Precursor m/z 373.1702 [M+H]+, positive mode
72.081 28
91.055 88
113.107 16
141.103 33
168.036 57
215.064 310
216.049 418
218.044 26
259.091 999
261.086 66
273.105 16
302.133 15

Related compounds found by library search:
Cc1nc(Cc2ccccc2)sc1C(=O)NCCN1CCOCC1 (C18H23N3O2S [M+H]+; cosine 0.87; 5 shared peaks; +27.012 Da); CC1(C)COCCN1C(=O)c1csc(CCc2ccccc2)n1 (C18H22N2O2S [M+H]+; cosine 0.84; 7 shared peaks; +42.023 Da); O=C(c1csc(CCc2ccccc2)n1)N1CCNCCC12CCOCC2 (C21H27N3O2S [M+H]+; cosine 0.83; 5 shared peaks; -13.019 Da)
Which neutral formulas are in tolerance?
C20H30Cl2O2 (+1.7 ppm), C19H24N4O2S (+2.5 ppm), C15H24N4O7 (-4.2 ppm); 82 CHNOPSFCl formulas within 10 ppm
What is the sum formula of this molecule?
C19H24N4O2S
Major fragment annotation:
259.091 C14H15N2OS+; 216.049 C12H10NOS+; 215.064 C12H11N2S+; 168.036 C7H8N2OS+; 141.103 C7H13N2O+; 91.055 C7H7+
Proposed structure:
CN1CCN(CCNC(=O)c2csc(CCc3ccccc3)n2)CC1=O
MS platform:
Bruker timsTOF Pro 2
Energy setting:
40 eV
CCS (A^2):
195.8
